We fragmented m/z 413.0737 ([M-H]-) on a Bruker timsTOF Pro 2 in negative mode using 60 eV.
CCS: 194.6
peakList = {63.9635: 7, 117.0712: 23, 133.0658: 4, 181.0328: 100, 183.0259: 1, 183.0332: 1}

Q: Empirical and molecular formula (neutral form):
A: C21H19ClN2O3S
Q: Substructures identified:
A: aniline nitrogen, sulfonamide, benzene ring, pyridine, aryl chloride
Q: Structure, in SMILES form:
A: O=c1ccc(NS(=O)(=O)c2ccc3c(c2)CCC3)cn1Cc1ccccc1Cl
Q: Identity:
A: N-{1-[(2-chlorophenyl)methyl]-6-oxo-1,6-dihydropyridin-3-yl}-2,3-dihydro-1H-indene-5-sulfonamide
